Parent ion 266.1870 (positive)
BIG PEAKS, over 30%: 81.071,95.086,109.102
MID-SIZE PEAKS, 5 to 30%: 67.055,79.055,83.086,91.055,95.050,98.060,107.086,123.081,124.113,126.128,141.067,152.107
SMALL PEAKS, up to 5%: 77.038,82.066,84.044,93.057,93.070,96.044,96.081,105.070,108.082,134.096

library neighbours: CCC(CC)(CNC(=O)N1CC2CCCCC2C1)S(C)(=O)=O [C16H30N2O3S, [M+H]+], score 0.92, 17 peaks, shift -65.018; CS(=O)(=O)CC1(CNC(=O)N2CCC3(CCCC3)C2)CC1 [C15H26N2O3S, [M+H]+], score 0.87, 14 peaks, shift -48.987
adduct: [M+H]+
formula: C14H23N3O2
fragments: 109.102 C8H13+, 95.086 C7H11+, 81.071 C6H9+
smiles: O=C1CC(CNC(=O)N2CC3(CCCCC3)C2)CN1
instrument: Bruker timsTOF Pro 2
collision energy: 40 eV
ccs: 162.7
